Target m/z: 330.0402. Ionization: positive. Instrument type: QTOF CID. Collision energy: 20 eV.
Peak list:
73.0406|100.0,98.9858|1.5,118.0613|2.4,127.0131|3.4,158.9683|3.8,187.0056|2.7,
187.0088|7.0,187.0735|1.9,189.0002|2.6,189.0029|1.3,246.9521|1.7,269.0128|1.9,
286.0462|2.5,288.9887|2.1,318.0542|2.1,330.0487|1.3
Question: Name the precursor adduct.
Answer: [M+H-NH3]+
Question: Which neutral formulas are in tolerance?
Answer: C13H16Cl2N4O3 (-1.4 ppm), C19H11ClN4O (-7.7 ppm), C13H8F2N8S (+9.8 ppm); 125 CHNOPSFCl formulas within 10 ppm
Question: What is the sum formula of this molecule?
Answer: C13H16Cl2N4O3
Question: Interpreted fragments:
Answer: 187.0088 C9H9Cl2+, 127.0131 C4H3N2O3+, 73.0406 C2H5N2O+
Question: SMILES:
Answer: CC(Cc1ccc(Cl)cc1Cl)NC(=O)NC(C(N)=O)C(N)=O
